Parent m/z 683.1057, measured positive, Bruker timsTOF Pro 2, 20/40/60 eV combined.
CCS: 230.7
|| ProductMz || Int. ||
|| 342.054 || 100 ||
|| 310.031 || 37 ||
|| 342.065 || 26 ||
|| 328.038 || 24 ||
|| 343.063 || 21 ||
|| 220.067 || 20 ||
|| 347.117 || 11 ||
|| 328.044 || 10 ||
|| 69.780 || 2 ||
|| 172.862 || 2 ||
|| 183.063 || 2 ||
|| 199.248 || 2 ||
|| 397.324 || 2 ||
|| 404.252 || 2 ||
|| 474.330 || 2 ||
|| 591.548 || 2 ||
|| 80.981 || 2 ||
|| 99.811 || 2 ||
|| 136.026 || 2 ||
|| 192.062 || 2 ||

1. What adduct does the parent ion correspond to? [2M+H]+
2. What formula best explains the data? C13H15N3O4S2
3. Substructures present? ester; methoxy; sulfonamide; benzene ring
4. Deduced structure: S(=O)(=O)(Nc1nnc(CC)s1)c1ccc(C)c(C(=O)OC)c1
5. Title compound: methyl 5-[(5-ethyl-1,3,4-thiadiazol-2-yl)sulfamoyl]-2-methylbenzoate
